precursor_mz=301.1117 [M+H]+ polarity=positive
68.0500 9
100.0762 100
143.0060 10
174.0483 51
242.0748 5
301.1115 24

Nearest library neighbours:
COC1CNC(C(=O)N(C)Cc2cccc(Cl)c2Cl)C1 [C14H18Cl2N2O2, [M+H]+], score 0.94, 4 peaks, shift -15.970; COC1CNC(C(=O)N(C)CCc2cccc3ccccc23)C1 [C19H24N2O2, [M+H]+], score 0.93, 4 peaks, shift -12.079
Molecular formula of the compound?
C14H18ClFN2O2
Best-matching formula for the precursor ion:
C14H19ClFN2O2+
2D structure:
COC1CNC(C(=O)N(C)Cc2ccc(F)cc2Cl)C1
Instrument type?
Bruker timsTOF Pro 2
CE:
20 eV
CCS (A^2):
166.9
